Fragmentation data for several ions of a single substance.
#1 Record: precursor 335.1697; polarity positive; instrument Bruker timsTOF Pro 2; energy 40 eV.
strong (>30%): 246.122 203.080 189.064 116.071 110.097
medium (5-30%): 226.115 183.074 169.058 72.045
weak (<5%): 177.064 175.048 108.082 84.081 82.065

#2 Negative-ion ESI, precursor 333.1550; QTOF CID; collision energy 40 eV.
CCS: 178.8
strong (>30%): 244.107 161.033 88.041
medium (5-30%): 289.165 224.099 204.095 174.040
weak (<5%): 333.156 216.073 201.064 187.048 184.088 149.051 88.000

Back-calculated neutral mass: 334.1624 from 335.1697 as [M+H]+; 334.1623 from 333.1550 as [M-H]-.
formula	C14H21F3N4O2
fragments	from the [M+H]+ precursor, 246.122 C11H15F3N3+, 203.080 C9H10F3N2+, 189.064 C8H8F3N2+, 116.071 C5H10NO2+, 110.097 C7H12N+
smiles	CN(C)C(=O)OCCN1CCC(c2nc(C(F)(F)F)c[nH]2)CC1
